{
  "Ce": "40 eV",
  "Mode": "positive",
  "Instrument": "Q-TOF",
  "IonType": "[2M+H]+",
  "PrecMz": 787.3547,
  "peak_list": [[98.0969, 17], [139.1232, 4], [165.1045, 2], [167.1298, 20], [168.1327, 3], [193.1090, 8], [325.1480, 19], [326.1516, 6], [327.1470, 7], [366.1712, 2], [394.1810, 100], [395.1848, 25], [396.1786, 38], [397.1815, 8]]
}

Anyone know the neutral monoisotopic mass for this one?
393.1732
Proposed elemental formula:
C19H25ClFN5O
Structure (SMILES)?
CC(C)(CNC(=O)N1CCC(Cn2ccnn2)CC1)c1ccc(F)cc1Cl
